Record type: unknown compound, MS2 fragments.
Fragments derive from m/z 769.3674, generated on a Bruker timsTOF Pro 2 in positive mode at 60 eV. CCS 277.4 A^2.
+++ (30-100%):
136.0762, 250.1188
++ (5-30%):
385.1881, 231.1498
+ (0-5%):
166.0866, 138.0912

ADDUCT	[2M+H]+
FORMULA	C20H24N4O4
SMILES	C1(c2nc(C)no2)CCN(C(=O)C2CC(=O)N(c3cccc(OC)c3)C2)CC1
